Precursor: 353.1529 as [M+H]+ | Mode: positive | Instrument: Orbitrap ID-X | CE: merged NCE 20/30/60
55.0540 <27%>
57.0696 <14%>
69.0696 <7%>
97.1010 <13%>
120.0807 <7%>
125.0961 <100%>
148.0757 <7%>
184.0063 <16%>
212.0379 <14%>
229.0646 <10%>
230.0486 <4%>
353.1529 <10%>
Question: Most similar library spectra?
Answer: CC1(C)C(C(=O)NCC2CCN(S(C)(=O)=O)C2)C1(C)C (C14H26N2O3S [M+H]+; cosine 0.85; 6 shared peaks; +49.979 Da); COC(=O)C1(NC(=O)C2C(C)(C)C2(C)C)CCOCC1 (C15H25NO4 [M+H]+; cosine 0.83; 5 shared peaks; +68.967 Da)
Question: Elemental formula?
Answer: C17H24N2O4S
Question: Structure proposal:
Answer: O=C(c1ccc(S(=O)(=O)NC(=O)C2C(C)(C)C2(C)C)cc1)N(C)C
